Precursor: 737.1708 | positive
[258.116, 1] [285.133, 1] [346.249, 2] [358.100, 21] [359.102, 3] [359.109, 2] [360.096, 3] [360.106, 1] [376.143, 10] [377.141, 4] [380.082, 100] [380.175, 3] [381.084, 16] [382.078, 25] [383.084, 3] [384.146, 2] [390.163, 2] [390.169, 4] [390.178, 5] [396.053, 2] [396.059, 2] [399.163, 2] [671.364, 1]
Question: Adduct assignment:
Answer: [2M+Na]+
Question: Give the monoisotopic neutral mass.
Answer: 357.0914
Question: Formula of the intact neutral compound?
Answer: C15H20ClN3O3S
Question: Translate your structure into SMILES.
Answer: CN(CC(=O)N1CCN(C2CC2)c2cc(Cl)ccc21)S(C)(=O)=O
Question: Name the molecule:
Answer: N-[2-(6-chloro-4-cyclopropyl-1,2,3,4-tetrahydroquinoxalin-1-yl)-2-oxoethyl]-N-methylmethanesulfonamide
Question: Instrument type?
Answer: Bruker timsTOF Pro 2
Question: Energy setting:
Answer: 20 eV
Question: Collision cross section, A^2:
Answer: 251.7
